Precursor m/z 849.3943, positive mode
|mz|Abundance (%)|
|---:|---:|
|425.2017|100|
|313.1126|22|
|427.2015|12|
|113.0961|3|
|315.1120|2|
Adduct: [2M+H]+
Formula: C23H28N4O2S
Precursor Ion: C46H57N8O4S2+
Smiles: CC(Sc1nc2nn(-c3ccccc3)c(=O)c-2c2n1CCCCC2)C1CCOCC1
Instrument: Bruker timsTOF Pro 2
Collision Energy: stepped 20/40/60 eV
Ccs: 275.9
